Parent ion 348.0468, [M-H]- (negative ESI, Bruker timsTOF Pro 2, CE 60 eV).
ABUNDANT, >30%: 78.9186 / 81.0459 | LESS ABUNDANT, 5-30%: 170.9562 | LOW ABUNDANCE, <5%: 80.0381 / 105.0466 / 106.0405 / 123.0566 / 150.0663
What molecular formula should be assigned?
C14H16BrN5O
Any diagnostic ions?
78.9186 = bromide
What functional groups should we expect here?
amide; pyridine; piperazine; imidazole; aryl bromide
Top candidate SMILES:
Cc1nc(C(=O)N2CCN(c3ccc(Br)cn3)CC2)c[nH]1
